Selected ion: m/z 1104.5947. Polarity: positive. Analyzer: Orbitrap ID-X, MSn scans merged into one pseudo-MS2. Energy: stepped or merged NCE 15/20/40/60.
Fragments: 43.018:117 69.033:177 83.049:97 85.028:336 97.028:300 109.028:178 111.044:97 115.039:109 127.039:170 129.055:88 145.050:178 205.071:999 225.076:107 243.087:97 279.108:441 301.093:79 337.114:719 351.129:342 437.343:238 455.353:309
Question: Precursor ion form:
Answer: [M+NH4]+
Question: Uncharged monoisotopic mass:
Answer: 1086.5611
Question: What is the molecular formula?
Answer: C54H86O22
Question: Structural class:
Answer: Lipids and lipid-like molecules > Prenol lipids > Terpene glycosides
Question: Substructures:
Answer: carboxylic acid, ester, alcohol, glycoside
Question: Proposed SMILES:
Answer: CC(=O)OC1C(O)COC(OC2C(C)OC(OC3C(OC4C(OC5CCC6(C)C(CCC7(C)C6CC=C6C8CC(C)(C)CCC8(C(=O)O)CCC67C)C5(C)CO)OC(CO)C(O)C4O)OCC(O)C3O)C(O)C2O)C1O
